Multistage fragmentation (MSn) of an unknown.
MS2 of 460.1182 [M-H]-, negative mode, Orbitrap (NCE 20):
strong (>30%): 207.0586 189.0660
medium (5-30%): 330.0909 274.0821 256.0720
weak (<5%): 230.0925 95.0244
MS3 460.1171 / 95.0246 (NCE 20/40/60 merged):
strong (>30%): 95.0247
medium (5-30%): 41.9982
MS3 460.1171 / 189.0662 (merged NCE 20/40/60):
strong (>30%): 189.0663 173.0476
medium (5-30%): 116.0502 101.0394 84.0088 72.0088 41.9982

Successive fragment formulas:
C21H22N3O7S-, minus C17H19NO6S gives C4H3N2O-
C21H22N3O7S-, minus C11H13NO5S gives C10H9N2O2-
formula	C21H23N3O7S
name	Lenampicillin
smiles	Cc1oc(=O)oc1COC(=O)C1N2C(=O)C(NC(=O)C(N)c3ccccc3)C2SC1(C)C
